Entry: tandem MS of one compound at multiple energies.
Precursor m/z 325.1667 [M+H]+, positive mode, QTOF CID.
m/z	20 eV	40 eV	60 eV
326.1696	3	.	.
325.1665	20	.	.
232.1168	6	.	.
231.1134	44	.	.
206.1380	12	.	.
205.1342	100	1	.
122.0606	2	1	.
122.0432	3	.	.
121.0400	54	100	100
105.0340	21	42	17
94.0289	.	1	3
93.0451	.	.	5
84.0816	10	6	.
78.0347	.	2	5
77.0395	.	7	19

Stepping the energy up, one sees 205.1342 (C12H17N2O+) lose its lead to 121.0400 (C6H5N2O+).
Suggest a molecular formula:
C18H20N4O2
2D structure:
c1cncc(NC(=O)N2CCC(NC(=O)c3ccccc3)CC2)c1
